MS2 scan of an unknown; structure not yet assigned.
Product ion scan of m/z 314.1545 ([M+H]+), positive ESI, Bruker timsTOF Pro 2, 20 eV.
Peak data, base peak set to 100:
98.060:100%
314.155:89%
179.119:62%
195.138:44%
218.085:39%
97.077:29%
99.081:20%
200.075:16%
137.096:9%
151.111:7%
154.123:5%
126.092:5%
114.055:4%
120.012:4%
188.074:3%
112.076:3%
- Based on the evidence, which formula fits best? C14H23N3O3S
- Structure, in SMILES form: C=CCCS(=O)(=O)NC1CCCOC1c1cnn(CC)c1
